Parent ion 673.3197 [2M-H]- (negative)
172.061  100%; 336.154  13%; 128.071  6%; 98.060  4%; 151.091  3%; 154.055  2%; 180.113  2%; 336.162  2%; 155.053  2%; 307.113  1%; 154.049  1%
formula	C16H23N3O5
fragments	172.061 C7H10NO4-, 128.071 C6H10NO2-, 98.060 C5H8NO-
smiles	CCc1n[nH]c(=O)c(CNC(=O)C2CC(C)C(C(=O)O)O2)c1CC
instrument	Bruker timsTOF Pro 2
collision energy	60 eV
ccs	239.2
